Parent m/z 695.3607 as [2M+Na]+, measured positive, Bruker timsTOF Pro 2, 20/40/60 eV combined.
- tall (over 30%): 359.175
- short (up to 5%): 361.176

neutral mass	336.1849
formula	C18H25FN2O3
fragments	359.175 C18H25FN2NaO3+
